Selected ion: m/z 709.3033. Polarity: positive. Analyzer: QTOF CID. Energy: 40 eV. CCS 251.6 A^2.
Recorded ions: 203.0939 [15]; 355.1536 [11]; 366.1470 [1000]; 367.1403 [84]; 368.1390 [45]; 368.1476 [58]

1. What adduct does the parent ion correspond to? [2M+Na]+
2. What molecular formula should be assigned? C15H25N3O4S
3. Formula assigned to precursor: C30H50N6NaO8S2+
